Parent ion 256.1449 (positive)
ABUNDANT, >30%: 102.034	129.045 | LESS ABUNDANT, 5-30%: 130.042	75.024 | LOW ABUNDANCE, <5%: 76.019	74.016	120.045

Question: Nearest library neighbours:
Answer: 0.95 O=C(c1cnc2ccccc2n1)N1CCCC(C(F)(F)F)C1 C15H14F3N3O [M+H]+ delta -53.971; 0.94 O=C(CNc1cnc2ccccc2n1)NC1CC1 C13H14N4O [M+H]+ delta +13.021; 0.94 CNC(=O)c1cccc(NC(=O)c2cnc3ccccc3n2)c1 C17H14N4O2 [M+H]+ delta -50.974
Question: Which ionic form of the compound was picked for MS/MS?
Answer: [M+H]+
Question: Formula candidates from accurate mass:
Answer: C15H17N3O (+1.8 ppm), C12H18FN3O2 (-2.7 ppm), C7H21N5O3S (+4.4 ppm), C10H17F4N3 (+6.9 ppm), C8H14FN9 (+7.9 ppm); 11 CHNOPSFCl formulas within 10 ppm
Question: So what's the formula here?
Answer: C15H17N3O
Question: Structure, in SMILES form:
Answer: CC1CCN(C(=O)c2cnc3ccccc3n2)CC1
Question: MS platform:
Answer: Bruker timsTOF Pro 2
Question: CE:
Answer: 60 eV
Question: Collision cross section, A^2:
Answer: 156.8
